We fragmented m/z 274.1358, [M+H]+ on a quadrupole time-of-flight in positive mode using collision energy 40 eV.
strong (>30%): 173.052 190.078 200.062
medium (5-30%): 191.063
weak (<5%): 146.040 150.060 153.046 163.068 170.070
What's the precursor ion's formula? C15H17FN3O+. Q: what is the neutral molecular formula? C15H16FN3O. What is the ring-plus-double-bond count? 9. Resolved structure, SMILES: C(C)(C)(C)C(=O)Nc1ccc(-c2ncccc2F)cn1.
